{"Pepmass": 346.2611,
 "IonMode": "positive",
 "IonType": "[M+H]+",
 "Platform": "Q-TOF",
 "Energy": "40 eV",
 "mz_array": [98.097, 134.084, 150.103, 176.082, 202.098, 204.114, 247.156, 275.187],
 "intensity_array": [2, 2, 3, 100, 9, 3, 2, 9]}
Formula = C19H31N5O
Smiles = CCN1CCN(c2cc(CNC(=O)NC3CCCC3C)ccn2)CC1
